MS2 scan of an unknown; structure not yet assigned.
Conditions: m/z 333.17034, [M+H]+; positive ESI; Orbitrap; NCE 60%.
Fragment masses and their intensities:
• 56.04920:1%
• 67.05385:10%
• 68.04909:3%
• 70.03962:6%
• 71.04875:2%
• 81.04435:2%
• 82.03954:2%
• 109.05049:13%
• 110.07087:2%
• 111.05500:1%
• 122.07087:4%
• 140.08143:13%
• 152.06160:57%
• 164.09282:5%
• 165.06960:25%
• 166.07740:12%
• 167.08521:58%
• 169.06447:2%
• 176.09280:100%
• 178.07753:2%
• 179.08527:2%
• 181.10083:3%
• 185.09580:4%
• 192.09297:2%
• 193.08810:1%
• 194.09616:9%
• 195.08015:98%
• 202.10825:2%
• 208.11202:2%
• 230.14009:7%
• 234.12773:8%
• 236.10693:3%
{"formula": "C20H20N4O", "smiles": "Cc1ccc(-c2ccc(C(=O)N3CC(Cn4ccnn4)C3)cc2)cc1"}
